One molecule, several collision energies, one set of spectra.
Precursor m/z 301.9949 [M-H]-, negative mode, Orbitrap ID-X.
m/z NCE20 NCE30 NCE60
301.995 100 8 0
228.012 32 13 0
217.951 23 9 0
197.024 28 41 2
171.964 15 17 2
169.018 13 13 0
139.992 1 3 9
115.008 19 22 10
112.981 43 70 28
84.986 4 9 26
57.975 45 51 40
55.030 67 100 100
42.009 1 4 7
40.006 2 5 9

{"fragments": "228.012 C5H6N7S2-; 217.951 C5H4N3OS3-; 171.964 C4H2N3OS2-; 115.008 C2H3N4S-; 112.981 C3HN2OS-; 84.986 C2HN2S-; 57.975 CNS-", "formula": "C7H9N7OS3", "smiles": "CSc1nnc(NC(=O)CSc2nnnn2C)s1"}
